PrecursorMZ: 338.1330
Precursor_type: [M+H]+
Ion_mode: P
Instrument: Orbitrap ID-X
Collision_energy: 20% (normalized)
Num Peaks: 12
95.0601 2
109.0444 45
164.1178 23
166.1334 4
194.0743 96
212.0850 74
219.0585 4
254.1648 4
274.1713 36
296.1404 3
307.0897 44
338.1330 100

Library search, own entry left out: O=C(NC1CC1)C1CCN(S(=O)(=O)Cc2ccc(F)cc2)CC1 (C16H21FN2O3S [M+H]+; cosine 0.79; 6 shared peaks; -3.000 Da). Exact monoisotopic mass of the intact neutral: 337.1260. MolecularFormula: C16H20FN3O2S. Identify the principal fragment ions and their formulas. 307.0897 C15H16FN2O2S+; 212.0850 C9H14N3OS+; 194.0743 C9H12N3S+; 166.1334 C9H16N3+; 164.1178 C9H14N3+; 109.0444 C7H6F+. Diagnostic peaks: 109.0444 = fluorobenzyl. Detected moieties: sulfonamide; benzene ring; piperidine; pyrazole; aryl fluoride. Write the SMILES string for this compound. Cn1ccc(C2CCCN(S(=O)(=O)Cc3ccccc3F)C2)n1.
